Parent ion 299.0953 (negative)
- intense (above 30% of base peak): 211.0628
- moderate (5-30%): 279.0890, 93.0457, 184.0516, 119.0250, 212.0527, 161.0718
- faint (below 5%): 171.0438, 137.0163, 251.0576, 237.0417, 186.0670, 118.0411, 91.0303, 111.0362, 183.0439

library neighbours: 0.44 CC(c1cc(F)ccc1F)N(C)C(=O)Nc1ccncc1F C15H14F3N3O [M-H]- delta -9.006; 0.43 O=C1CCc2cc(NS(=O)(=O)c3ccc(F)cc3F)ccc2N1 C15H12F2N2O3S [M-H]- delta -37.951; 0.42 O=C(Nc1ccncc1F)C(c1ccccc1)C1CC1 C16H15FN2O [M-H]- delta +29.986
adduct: [M-H]-
neutral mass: 300.1023
formula: C15H13FN4O2
groups: amide, pyridine, aryl fluoride
smiles: O=C(Nc1ccncc1F)c1ccnc(NC(=O)C2CC2)c1
instrument: Bruker timsTOF Pro 2
collision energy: 40 eV
ccs: 169.8
